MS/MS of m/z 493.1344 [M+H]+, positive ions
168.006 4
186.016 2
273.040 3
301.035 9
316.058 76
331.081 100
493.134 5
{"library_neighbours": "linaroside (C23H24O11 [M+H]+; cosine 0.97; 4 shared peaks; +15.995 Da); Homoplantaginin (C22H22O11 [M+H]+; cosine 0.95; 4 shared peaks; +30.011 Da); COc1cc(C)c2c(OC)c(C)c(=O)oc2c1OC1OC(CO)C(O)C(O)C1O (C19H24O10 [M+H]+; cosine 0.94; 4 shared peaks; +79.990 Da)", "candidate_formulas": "C23H24O12 (+0.7 ppm), C26H22F2N4S2 (+3.5 ppm), C27H22ClFN2O4 (+3.9 ppm), C23H24ClF2N4O2P (-4.5 ppm), C29H13FN8 (+4.9 ppm); 237 CHNOPSFCl formulas within 5 ppm", "formula": "C23H24O12", "fragments": "331.081 C17H15O7+; 316.058 C16H12O7+; 301.035 C15H9O7+; 273.040 C14H9O6+", "class": "Flavonoid glycosides", "groups": "phenol; alcohol; methoxy; glycoside; benzene ring", "smiles": "COc1cc(-c2cc(=O)c3c(O)c(OC)c(OC4OC(CO)C(O)C(O)C4O)cc3o2)ccc1O", "name": "jaceoside", "reported_from": "Centaurea virgata, Centaurea kilaea, Centaurea jacea, among others", "instrument": "Orbitrap ID-X", "collision_energy": "merged NCE 15/20/60"}
